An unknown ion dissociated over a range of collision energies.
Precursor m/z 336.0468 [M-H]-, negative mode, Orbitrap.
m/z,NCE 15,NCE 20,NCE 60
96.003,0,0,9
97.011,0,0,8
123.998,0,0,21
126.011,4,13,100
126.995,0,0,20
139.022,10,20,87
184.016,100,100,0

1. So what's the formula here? C16H16ClNO3S
2. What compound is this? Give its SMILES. CC(=O)c1ccc(CCNC(=O)COc2ccc(Cl)cc2)s1
